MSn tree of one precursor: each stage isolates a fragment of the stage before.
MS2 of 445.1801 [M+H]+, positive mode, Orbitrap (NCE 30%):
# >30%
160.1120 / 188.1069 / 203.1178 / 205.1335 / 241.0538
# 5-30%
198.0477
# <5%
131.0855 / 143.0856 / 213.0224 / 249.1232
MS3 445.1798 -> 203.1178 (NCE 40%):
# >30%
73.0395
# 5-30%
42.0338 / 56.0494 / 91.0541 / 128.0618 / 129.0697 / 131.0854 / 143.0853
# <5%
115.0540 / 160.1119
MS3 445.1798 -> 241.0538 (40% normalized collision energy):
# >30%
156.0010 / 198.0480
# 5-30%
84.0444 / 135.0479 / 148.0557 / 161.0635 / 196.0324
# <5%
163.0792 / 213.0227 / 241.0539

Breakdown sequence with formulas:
C23H27ClFN4O2+ -(C11H12ClFN2O)-> C12H15N2O+
C23H27ClFN4O2+ -(C12H16N2O)-> C11H11ClFN2O+
{"formula": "C23H26ClFN4O2", "smiles": "NC(=O)C1(c2ccccc2)CCN(C(=O)NC2CCN(c3ccc(Cl)c(F)c3)C2)CC1"}
